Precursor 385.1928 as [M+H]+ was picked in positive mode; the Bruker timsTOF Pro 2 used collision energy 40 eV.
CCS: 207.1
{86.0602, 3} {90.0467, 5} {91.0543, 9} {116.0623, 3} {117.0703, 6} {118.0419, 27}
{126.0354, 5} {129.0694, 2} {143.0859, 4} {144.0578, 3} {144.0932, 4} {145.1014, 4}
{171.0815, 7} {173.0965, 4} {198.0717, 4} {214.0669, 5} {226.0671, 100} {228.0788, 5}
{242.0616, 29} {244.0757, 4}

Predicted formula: C22H25FN2O3
Precursor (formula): C22H26FN2O3+
Assign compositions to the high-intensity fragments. 242.0616 C14H9FNO2+, 226.0671 C14H9FNO+, 214.0669 C13H9FNO+, 198.0717 C13H9FN+, 126.0354 C6H5FNO+, 117.0703 C9H9+, 91.0543 C7H7+, 90.0467 C7H6+
What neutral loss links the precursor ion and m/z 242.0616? C8H17NO
Indicative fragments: 91.0543 = benzyl/tropylium
Determine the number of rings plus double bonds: 11
Best-matching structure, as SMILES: O=C(Nc1cc(F)ccc1OCC1CC1)c1ccc(CN2CCOCC2)cc1
